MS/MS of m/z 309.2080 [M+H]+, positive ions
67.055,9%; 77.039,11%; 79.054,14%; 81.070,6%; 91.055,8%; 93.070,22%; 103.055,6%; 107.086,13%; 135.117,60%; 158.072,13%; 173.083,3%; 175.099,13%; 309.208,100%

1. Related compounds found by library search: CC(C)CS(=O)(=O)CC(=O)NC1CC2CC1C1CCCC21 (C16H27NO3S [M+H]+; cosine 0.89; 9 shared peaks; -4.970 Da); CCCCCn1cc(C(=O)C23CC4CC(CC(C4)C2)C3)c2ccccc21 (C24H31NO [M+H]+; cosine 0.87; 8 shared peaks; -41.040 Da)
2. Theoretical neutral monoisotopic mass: 308.2001
3. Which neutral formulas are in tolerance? C19H24N4 (+2.0 ppm), C9H22F2N10 (+3.3 ppm), C18H29ClN2 (-3.9 ppm), C14H30FN2O2P (-7.0 ppm), C12H29N4O3P (+9.7 ppm); 17 CHNOPSFCl formulas within 10 ppm
4. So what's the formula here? C19H24N4
5. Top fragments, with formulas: 135.117 C10H15+; 93.070 C7H9+; 79.054 C6H7+
6. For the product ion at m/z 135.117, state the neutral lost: C9H10N4
7. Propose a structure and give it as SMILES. c1ccc(-n2cnc(CNC3C4CC5CC(C4)CC3C5)n2)cc1
8. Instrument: Bruker timsTOF Pro 2
9. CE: stepped 20/40/60 eV
10. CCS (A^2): 182.5
